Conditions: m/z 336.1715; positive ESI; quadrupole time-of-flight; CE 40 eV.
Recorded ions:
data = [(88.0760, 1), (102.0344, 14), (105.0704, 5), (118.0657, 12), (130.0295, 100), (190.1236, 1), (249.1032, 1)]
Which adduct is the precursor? [M+H]+. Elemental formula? C20H21N3O2. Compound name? 4-cyano-N-({2-[(3-hydroxypyrrolidin-1-yl)methyl]phenyl}methyl)benzamide. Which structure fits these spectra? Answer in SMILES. N#Cc1ccc(C(=O)NCc2ccccc2CN2CCC(O)C2)cc1.
